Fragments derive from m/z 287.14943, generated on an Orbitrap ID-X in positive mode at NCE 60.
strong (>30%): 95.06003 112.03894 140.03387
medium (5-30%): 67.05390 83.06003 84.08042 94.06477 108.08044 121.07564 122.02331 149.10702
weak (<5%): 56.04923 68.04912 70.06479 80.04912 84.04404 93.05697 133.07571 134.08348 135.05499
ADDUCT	[M+H]+
NEUTRAL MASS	286.1430
FRAGMENTS	149.10702 C9H13N2+, 122.02331 C6H4NO2+, 121.07564 C7H9N2+, 95.06003 C5H7N2+, 94.06477 C6H8N+, 84.08042 C5H10N+, 83.06003 C4H7N2+, 67.05390 C5H7+
FORMULA	C15H18N4O2
NAME	3-[2-(1-methyl-1H-pyrazol-5-yl)piperidine-1-carbonyl]pyridin-2-ol
SMILES	Cn1nccc1C1CCCCN1C(=O)c1ccc[nH]c1=O
